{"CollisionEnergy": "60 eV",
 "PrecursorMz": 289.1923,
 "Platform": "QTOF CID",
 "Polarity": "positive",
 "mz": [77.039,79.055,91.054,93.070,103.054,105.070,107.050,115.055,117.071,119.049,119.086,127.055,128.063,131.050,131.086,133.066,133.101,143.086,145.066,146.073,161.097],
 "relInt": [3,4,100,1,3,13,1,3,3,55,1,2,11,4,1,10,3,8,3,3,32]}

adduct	[M+H]+
neutral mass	288.1838
precursor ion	C17H25N2O2+
diagnostic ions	91.054 = benzyl/tropylium, 77.039 = phenyl
formula	C17H24N2O2
smiles	CC1(C)Cc2cc(CN3CCC(C(N)=O)CC3)ccc2O1
